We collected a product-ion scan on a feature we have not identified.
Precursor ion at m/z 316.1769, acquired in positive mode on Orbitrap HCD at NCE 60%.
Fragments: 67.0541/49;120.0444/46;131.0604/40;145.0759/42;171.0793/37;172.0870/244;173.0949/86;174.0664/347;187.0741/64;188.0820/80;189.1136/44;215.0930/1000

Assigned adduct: [M+H]+. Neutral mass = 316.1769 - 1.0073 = 315.1696 Da.
Exam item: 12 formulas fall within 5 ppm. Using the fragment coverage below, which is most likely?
C16H21N5O2 +0.3 ppm, 100%
C8H23ClFN9O -0.6 ppm, 69%
C16H29NOS2 +1.8 ppm, 50%
C11H22ClN9 +3.0 ppm, 74%
C16H21N5O2 explains the most fragment signal, so it is taken as the formula (+0.3 ppm, 9 rings plus double bonds).
Fragment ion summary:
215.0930 C11H11N4O+, loss of C5H11NO
189.1136 C10H13N4+, loss of C6H9NO2
188.0820 C10H10N3O+, loss of C6H12N2O
187.0741 C10H9N3O+, loss of C6H13N2O
174.0664 C9H8N3O+, loss of C7H14N2O
172.0870 C10H10N3+, loss of C6H12N2O2
120.0444 C7H6NO+, loss of C9H16N4O
67.0541 C5H7+, loss of C11H15N5O2
Taken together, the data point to Cn1nccc1-c1ccc(CNC(=O)NC2CCOCC2)cn1 (C16H21N5O2).
